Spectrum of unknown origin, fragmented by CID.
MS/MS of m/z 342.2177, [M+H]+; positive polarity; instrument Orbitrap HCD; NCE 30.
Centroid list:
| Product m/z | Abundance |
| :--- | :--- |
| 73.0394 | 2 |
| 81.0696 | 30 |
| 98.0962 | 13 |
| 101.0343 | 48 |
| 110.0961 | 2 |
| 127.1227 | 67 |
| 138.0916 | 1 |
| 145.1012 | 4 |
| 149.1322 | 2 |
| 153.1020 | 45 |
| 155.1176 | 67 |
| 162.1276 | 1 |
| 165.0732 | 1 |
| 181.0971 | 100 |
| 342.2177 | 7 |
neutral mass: 341.2103
precursor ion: C20H28N3O2+
fragments: 181.0971 C9H13N2O2+, 155.1176 C8H15N2O+, 127.1227 C7H15N2+
formula: C20H27N3O2
smiles: CC1(CNC(=O)N2CC(=O)NC3CCCCC32)Cc2ccccc2C1
